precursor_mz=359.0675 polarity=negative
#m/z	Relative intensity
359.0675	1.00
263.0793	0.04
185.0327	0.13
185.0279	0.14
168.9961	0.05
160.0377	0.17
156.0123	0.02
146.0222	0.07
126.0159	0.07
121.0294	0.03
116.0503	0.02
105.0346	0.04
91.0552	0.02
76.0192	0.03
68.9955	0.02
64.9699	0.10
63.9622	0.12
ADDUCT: [M-H]-
NEUTRAL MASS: 360.0755
FORMULA: C15H15F3N2O3S
GROUPS: methoxy; sulfonamide; benzene ring; pyridine; trifluoromethyl
SMILES: c1ccc(CNS(=O)(=O)c2ccccc2COC)nc1C(F)(F)F
INSTRUMENT: Orbitrap ID-X, MSn scans merged into one pseudo-MS2
COLLISION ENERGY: stepped or merged NCE 20/40/45/60
